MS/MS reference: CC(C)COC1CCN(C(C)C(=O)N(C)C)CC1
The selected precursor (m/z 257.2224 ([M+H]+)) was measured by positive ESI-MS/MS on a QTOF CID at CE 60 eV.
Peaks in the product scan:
{68.049, 19} {71.049, 13} {77.038, 18} {79.054, 34} {81.070, 56} {82.065, 68} {84.081, 56} {91.054, 11} {96.081, 15} {108.080, 15} {110.097, 100} {128.107, 92}
Collision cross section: 165.3
